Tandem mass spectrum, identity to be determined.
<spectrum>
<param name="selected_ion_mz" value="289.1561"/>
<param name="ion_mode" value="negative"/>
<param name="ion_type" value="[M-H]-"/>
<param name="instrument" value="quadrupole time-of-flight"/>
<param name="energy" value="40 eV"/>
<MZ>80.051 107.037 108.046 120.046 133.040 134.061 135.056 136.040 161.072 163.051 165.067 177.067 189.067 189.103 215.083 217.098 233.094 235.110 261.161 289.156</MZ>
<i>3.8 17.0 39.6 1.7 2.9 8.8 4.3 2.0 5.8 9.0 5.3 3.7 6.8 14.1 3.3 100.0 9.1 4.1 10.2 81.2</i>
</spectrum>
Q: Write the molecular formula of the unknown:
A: C16H22N2O3
Q: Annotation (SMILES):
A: Cc1cc(C(=O)N2CCCC(OCC3CC3)C2)cc(O)n1
